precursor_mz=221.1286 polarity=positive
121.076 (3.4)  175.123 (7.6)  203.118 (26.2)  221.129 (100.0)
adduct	[M+H]+
neutral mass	220.1212
formula	C12H16N2O2
fragments	203.118 C12H15N2O+; 175.123 C11H15N2+; 121.076 C7H9N2+
smiles	Cc1ccc(N2CCC(C(=O)O)CC2)nc1
name	1-(5-methylpyridin-2-yl)piperidine-4-carboxylic acid
instrument	Orbitrap ID-X
collision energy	NCE 20
